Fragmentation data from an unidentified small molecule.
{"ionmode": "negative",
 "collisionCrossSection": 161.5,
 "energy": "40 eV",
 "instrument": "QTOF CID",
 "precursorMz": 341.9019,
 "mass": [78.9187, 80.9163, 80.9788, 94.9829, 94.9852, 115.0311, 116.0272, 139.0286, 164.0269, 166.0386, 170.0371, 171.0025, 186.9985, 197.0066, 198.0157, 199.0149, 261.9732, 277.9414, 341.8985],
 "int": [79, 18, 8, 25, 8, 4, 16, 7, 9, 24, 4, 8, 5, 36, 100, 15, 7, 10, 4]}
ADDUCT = [M-H]-
FORMULA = C10H6BrN3O2S2
SMILES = N#Cc1ccnc(NS(=O)(=O)c2ccc(Br)s2)c1
